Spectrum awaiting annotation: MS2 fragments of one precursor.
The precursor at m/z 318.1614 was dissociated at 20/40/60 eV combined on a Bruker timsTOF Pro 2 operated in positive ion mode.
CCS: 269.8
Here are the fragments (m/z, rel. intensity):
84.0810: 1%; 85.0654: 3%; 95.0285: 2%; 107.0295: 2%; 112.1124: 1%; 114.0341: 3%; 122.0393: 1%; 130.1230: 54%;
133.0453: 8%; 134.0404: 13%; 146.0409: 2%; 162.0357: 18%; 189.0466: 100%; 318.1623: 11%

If [M+H]+ is correct, the neutral compound is 318.1614 - 1.0073 = 317.1541 Da.
A 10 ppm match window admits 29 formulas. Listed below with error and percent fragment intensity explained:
C8H22F2N7O2P +0.2 ppm, 90%
C9H22ClF2N7O -0.4 ppm, 85%
C17H20FN3O2 +0.5 ppm, 99%
C18H24NO2P -1.1 ppm, 78%
The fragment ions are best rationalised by C17H20FN3O2 (delta +0.5 ppm, RDBE 9).
Sub-formulas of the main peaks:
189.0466 C10H6FN2O+, loss of C7H15NO
130.1230 C7H16NO+, loss of C10H5FN2O
Bond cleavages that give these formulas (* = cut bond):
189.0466 *C(=O)c1c[nH]nc1-c1ccccc1F
130.1230 *N(CC)CC1CCCO1
Record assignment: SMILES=C(=O)(c1c[nH]nc1-c1ccccc1F)N(CC)CC1CCCO1; formula=C17H20FN3O2
